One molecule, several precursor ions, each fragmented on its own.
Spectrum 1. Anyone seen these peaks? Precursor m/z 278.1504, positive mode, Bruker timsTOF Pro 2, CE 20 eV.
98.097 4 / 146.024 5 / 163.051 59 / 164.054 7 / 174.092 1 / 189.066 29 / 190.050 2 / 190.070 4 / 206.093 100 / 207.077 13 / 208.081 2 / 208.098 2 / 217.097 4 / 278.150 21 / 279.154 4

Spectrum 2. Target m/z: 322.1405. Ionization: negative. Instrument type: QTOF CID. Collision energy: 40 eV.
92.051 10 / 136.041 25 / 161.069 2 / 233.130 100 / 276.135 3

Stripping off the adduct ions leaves 277.1431 from 278.1504 as [M+H]+; 277.1423 from 322.1405 as [M+HCOO]-.
{"formula": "C14H19N3O3", "fragments": "from the [M+HCOO]- precursor, 276.135 C14H18N3O3-, 233.130 C13H17N2O2-, 92.051 C6H6N-", "smiles": "CC1(C)COCCN1C(=O)c1cccc(NC(N)=O)c1", "name": "[3-(3,3-dimethylmorpholine-4-carbonyl)phenyl]urea"}
